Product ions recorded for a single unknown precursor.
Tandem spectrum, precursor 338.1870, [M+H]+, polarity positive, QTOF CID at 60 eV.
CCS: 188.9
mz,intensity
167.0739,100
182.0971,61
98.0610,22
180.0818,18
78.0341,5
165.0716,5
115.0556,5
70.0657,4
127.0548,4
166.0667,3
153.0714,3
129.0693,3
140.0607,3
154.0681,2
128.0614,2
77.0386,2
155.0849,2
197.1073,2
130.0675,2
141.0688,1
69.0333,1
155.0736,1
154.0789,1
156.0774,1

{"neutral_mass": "337.1790", "precursor_ion": "C20H24N3O2+", "diagnostic_ions": "70.0657 = pyrrolinium (proline/pyrrolidine immonium)", "formula": "C20H23N3O2", "smiles": "C(=O)(CCN1CCCC1=O)NC(C)c1ccc(-c2cccnc2)cc1", "name": "3-(2-oxopyrrolidin-1-yl)-N-{1-[4-(pyridin-3-yl)phenyl]ethyl}propanamide"}
